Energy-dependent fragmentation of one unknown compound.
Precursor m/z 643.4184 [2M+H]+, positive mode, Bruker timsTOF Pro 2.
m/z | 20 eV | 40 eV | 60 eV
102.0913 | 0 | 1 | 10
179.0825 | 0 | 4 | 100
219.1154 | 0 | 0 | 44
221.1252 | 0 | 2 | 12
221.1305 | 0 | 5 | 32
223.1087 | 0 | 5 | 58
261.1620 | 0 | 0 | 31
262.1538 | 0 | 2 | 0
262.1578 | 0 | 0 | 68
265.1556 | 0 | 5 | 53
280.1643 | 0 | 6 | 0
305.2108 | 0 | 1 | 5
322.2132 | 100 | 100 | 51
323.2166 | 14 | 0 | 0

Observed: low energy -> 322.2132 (C17H28N3O3+) base peak; high energy -> 179.0825 (C9H11N2O2+) base peak.
fragments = 322.2132 C17H28N3O3+; 265.1556 C14H21N2O3+; 221.1305 C12H17N2O2+; 179.0825 C9H11N2O2+; 102.0913 C5H12NO+
formula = C17H27N3O3
smiles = CC(C)Oc1cccnc1C(=O)N1CC(C)N(CCO)C(C)C1
